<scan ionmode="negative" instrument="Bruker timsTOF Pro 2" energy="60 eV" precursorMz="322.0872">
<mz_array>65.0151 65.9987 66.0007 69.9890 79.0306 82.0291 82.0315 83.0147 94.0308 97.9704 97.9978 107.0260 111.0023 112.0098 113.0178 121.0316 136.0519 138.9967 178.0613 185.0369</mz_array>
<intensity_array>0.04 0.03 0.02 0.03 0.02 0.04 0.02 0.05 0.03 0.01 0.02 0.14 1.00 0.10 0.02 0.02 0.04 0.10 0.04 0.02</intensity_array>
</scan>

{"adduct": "[M-H]-", "formula": "C14H17N3O4S", "fragments": "138.9967 C5H3N2OS-, 111.0023 C4H3N2S-, 107.0260 C5H3N2O-", "groups": "ester; amide; thiazole", "smiles": "CCOC(=O)c1sc(NC(=O)c2c(CC)noc2C)nc1C"}
